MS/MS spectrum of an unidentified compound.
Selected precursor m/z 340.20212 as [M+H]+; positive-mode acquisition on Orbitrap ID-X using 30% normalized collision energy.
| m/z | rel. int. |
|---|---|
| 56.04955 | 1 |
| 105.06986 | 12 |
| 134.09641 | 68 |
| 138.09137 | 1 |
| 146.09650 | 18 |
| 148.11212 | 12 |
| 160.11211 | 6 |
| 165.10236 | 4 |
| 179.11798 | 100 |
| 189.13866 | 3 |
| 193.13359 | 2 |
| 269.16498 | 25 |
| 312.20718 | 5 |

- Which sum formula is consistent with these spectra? C20H25N3O2
- Connectivity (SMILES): O=C1NCCCN(Cc2noc3c2CCCC3)C1Cc1ccccc1
